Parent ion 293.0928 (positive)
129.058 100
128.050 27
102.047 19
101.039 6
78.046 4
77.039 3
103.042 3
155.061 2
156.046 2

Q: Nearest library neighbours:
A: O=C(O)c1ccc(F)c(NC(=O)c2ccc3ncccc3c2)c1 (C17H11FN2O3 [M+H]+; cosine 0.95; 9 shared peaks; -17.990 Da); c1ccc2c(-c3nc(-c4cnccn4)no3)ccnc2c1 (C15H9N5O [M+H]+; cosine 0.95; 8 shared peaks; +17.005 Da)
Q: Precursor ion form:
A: [M+H]+
Q: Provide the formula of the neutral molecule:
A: C17H12N2O3
Q: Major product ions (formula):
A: 129.058 C9H7N+, 128.050 C9H6N+, 78.046 C6H6+, 77.039 C6H5+
Q: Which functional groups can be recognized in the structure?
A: carboxylic acid, amide, benzene ring, pyridine
Q: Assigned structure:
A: O=C(O)c1ccc(NC(=O)c2ccc3ncccc3c2)cc1
Q: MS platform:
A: Bruker timsTOF Pro 2
Q: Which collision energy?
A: 60 eV
Q: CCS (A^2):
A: 177.3
